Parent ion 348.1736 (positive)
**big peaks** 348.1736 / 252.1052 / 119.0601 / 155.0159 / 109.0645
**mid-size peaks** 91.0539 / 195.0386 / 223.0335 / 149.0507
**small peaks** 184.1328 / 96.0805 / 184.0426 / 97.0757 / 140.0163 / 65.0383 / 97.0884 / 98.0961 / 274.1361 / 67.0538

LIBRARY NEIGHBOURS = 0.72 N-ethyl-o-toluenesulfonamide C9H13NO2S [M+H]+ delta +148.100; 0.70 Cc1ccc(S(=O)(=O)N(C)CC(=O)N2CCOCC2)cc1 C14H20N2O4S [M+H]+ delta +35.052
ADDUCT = [M+H]+
FORMULA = C18H25N3O2S
SMILES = CCc1nccn1CC1CCN(S(=O)(=O)c2ccc(C)cc2)CC1
INSTRUMENT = Orbitrap ID-X
COLLISION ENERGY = NCE 20/30/45/60 merged
